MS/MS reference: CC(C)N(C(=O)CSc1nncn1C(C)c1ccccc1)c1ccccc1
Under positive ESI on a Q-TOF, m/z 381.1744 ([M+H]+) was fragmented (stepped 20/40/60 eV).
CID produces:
70.040 24
77.039 108
79.054 100
94.065 250
103.055 84
105.070 999
114.012 340
132.045 57
134.061 35
136.113 254
142.008 359
174.092 28
235.065 23
277.113 814
279.109 49
381.175 123
Collision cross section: 193.1
